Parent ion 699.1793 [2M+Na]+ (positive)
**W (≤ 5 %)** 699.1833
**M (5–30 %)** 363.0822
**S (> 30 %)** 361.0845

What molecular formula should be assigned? C15H16ClFN4O2. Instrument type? Bruker timsTOF Pro 2. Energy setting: 20 eV. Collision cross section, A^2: 251.8.
